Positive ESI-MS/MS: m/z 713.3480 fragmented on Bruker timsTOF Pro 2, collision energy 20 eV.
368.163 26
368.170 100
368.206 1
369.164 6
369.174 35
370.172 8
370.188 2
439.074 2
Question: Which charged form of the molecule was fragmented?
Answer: [2M+Na]+
Question: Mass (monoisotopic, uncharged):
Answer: 345.1801
Question: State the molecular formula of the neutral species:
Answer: C17H23N5O3
Question: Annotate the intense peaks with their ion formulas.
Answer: 368.170 C17H23N5NaO3+
